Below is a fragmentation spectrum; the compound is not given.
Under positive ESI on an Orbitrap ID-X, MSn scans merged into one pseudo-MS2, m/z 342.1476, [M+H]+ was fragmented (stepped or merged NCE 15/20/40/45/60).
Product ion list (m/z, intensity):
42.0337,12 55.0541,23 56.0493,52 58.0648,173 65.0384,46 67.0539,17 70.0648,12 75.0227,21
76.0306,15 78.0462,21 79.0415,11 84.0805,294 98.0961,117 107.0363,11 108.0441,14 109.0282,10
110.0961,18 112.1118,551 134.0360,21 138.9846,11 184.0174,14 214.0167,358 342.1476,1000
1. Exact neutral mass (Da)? 341.1409
2. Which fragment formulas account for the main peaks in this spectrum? 214.0167 C8H8NO4S+, 112.1118 C7H14N+, 98.0961 C6H12N+, 84.0805 C5H10N+, 65.0384 C5H5+, 58.0648 C3H8N+, 56.0493 C3H6N+
3. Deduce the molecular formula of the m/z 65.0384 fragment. C5H5+
4. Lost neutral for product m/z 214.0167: C7H16N2
5. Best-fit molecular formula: C15H23N3O4S
6. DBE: 6
7. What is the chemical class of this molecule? Benzene and substituted derivatives / Benzenesulfonamides
8. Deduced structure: C1CC(CNC(=O)c2cc(S(N)(=O)=O)ccc2OC)N(CC)C1
9. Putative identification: Levosulpiride
